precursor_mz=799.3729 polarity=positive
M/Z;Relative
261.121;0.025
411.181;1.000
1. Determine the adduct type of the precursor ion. [2M+Na]+
2. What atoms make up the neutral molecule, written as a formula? C20H25FN4O3
3. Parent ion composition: C40H50F2N8NaO6+
4. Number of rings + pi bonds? 10
5. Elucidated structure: CCN1CCN(C(=O)CCc2nc(-c3ccc(F)c(C)c3)no2)C(C)(C)C1=O
6. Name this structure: 1-ethyl-4-{3-[3-(4-fluoro-3-methylphenyl)-1,2,4-oxadiazol-5-yl]propanoyl}-3,3-dimethylpiperazin-2-one
7. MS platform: Bruker timsTOF Pro 2
8. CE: stepped 20/40/60 eV
9. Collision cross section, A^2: 276.0
